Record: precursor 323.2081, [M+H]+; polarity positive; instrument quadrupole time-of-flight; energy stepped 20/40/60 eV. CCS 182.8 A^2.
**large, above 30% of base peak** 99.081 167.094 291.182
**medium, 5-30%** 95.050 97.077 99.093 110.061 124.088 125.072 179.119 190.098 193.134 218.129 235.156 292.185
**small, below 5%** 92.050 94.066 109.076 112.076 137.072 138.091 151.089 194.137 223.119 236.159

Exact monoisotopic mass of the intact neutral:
322.2005
Identify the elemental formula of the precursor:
C16H27N4O3+
From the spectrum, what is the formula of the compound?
C16H26N4O3
Structure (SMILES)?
CCc1nc(CN2CCN(C(=O)C(C)(OC)C3CC3)CC2)no1
Record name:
2-cyclopropyl-1-{4-[(5-ethyl-1,2,4-oxadiazol-3-yl)methyl]piperazin-1-yl}-2-methoxypropan-1-one
